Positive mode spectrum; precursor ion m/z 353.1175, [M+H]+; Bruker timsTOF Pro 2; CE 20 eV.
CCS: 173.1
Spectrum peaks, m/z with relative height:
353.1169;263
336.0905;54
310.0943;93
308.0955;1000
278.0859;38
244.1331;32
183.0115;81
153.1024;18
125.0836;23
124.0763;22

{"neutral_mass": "352.1093", "formula": "C16H20N2O5S", "smiles": "NC(=O)C12CCOCC1CN(S(=O)(=O)c1cccc3c1OCC3)C2", "name": "(3aR,7aR)-2-(2,3-dihydro-1-benzofuran-7-sulfonyl)-octahydropyrano[3,4-c]pyrrole-7a-carboxamide"}
